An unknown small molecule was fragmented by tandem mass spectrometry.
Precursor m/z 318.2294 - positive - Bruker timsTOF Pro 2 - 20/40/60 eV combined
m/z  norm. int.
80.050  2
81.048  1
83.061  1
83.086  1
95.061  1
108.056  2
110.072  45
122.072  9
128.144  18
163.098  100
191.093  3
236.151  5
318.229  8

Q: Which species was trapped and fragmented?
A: [M+H]+
Q: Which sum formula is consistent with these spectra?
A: C17H27N5O
Q: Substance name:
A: 2-{[1-(2-cyanoethyl)-1H-pyrazol-3-yl]amino}-N-cyclohexyl-N-ethylpropanamide
Q: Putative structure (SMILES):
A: c1cn(CCC#N)nc1NC(C)C(=O)N(CC)C1CCCCC1
